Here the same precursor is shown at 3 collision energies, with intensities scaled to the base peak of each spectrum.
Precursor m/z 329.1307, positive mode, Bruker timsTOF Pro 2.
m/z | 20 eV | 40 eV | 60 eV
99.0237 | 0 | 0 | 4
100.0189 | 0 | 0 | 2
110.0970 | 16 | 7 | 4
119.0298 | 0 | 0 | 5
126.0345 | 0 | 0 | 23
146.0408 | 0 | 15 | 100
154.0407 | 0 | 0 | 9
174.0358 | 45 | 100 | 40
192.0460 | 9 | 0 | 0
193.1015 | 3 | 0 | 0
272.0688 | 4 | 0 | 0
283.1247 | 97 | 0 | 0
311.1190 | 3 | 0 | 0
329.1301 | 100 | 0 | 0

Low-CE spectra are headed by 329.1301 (C18H18FN2O3+); high-CE spectra are headed by 146.0408 (C9H5FN+).
So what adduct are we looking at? [M+H]+
Peak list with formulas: 283.1247 C17H16FN2O+; 174.0358 C10H5FNO+; 146.0408 C9H5FN+; 110.0970 C7H12N+
Formula: C18H17FN2O3
Resolved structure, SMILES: O=C(O)C1C2CCCC2CN1C(=O)c1cc(F)cc2cccnc12
